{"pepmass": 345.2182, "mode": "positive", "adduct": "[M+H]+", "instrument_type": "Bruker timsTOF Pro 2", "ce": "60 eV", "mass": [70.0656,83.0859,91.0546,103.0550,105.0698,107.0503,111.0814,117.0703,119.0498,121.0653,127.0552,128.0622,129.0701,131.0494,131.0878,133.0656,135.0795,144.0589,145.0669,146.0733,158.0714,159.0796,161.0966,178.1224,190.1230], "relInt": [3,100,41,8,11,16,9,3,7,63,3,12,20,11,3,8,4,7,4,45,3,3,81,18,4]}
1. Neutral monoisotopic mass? 344.2100
2. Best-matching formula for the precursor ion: C20H29N2O3+
3. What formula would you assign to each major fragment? 161.0966 C11H13O+, 146.0733 C10H10O+, 121.0653 C8H9O+, 91.0546 C7H7+, 83.0859 C6H11+
4. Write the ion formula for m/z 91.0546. C7H7+
5. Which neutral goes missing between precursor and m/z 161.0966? C9H16N2O2
6. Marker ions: 91.0546 = benzyl/tropylium
7. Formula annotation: C20H28N2O3
8. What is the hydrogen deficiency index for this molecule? 8
9. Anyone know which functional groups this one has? amide; methoxy; benzene ring; pyrrolidine
10. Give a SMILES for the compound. O(C)c1ccc(C2CCN(C(=O)CNC(=O)CC3CCCC3)C2)cc1
11. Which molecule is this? 2-cyclopentyl-N-{2-[3-(4-methoxyphenyl)pyrrolidin-1-yl]-2-oxoethyl}acetamide
